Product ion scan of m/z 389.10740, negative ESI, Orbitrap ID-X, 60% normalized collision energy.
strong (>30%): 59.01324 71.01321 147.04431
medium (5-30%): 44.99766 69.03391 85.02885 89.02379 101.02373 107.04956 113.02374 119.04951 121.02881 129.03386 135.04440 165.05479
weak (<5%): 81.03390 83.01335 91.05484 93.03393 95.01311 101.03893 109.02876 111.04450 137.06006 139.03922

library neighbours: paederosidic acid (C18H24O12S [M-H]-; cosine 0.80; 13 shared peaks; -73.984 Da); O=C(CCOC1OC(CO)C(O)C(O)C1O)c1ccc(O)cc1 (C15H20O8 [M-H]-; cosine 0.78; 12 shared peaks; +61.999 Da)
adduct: [M-H]-
neutral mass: 390.1162
formula: C16H22O11
fragments: 147.04431 C9H7O2-, 129.03386 C9H5O-, 119.04951 C8H7O-, 71.01321 C3H3O2-, 59.01324 C2H3O2-
class: Lipids and lipid-like molecules > Prenol lipids
np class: Terpenoids; Monoterpenoids; Iridoids monoterpenoids
groups: carboxylic acid; alcohol; glycoside
smiles: O=C(O)C1=COC(OC2OC(CO)C(O)C(O)C2O)C2C1C=CC2(O)CO
name: Monotropein
reported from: Pyrola elliptica, Galium mollugo, among others
